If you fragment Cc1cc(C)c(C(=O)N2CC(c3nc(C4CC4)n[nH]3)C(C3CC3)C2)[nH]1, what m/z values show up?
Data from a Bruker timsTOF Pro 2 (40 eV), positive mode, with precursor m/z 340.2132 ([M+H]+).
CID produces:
219.1608|100, 202.1346|5, 190.1346|70, 188.1189|7, 176.1187|5, 148.0873|7, 136.0875|4, 124.0870|2, 122.0605|12, 110.0967|7, 110.0715|10.
Collision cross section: 185.4
